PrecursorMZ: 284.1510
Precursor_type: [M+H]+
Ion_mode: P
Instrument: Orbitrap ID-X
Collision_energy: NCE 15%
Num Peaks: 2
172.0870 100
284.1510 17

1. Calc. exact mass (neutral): 283.1433
2. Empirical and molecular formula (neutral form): C15H17N5O
3. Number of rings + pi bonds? 10
4. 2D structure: CC(C)c1noc(CNc2ccccc2-n2cccn2)n1
